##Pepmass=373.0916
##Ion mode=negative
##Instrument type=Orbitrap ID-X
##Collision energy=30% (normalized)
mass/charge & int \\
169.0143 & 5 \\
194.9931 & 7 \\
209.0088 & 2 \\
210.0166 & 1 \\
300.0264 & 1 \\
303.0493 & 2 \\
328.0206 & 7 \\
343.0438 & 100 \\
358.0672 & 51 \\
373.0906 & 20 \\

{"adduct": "[M-H]-", "candidate_formulas": "C11H22N2O10S (-1.7 ppm), C8H19F5N6OS2 (+1.8 ppm), C15H26Cl2FO3P (+2.2 ppm), C19H18O8 (-3.5 ppm), C13H16F2N6O3S (+4.3 ppm); 73 CHNOPSFCl formulas within 5 ppm", "formula": "C19H18O8", "fragments": "358.0672 C18H14O8-, 343.0438 C17H11O8-", "np_class": "Shikimates and Phenylpropanoids; Flavonoids", "smiles": "COc1c(OC)c(O)c2c(=O)cc(-c3c(O)cccc3OC)oc2c1OC", "name": "Skullcapflavone II", "main_genus": "Scutellaria"}
